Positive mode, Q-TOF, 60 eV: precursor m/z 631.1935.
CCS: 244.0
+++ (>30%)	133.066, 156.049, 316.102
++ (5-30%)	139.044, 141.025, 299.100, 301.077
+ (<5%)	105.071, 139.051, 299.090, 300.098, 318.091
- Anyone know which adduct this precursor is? [2M+H]+
- Uncharged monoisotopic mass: 315.0929
- Which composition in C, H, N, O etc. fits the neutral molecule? C17H17NO3S
- Report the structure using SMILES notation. CS(=O)c1ccc(NC(=O)C2CCOc3ccccc32)cc1
